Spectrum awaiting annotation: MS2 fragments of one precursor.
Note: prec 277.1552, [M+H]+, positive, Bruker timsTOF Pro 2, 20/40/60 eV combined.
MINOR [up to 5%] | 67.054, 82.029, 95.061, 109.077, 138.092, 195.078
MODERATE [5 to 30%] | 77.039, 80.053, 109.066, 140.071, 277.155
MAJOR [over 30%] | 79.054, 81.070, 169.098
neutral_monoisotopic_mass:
276.1474
Any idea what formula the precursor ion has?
C15H21N2O3+
Can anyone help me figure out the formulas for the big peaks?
169.098 C8H13N2O2+, 140.071 C7H10NO2+, 109.077 C6H9N2+, 109.066 C7H9O+, 82.029 C4H4NO+, 81.070 C6H9+, 79.054 C6H7+, 77.039 C6H5+
Which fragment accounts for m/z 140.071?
C7H10NO2+
Neutral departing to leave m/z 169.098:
C7H8O
Molecular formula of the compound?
C15H20N2O3
IHD?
7
Which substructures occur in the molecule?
amide, methoxy
2D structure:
COCc1cc(C2CN(C(=O)C3CC3C3CC3)C2)no1
